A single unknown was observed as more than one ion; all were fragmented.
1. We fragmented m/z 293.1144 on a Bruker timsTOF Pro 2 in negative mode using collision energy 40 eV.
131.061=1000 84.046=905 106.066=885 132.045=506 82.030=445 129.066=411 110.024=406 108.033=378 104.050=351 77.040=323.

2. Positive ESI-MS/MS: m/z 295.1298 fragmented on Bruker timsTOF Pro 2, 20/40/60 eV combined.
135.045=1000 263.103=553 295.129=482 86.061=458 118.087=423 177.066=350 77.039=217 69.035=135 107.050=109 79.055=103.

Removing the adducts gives 294.1217 from 293.1144 as [M-H]-; 294.1225 from 295.1298 as [M+H]+.
1. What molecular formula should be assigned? C14H18N2O5
2. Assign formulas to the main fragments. from the [M+H]+ precursor, 263.103 C13H15N2O4+, 177.066 C9H9N2O2+, 135.045 C8H7O2+, 118.087 C5H12NO2+, 86.061 C4H8NO+
3. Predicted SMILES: COC1COCC1NC(=O)NCc1cccc(C(=O)O)c1
